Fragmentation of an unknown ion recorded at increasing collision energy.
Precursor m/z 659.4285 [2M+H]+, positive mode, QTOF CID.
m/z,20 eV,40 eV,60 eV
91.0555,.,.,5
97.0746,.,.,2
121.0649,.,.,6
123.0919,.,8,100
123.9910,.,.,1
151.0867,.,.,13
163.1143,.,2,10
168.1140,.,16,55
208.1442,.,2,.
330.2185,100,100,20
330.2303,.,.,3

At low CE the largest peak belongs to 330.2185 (C19H28N3O2+); by high CE, 123.0919 (C7H11N2+) is largest.
1. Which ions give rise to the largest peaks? 330.2185 C19H28N3O2+, 168.1140 C8H14N3O+, 151.0867 C8H11N2O+, 123.0919 C7H11N2+
2. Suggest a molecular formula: C19H27N3O2
3. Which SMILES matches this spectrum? N(C(=O)C(C)c1c(C)n[nH]c1C)C(C)(C)Cc1cccc(OC)c1
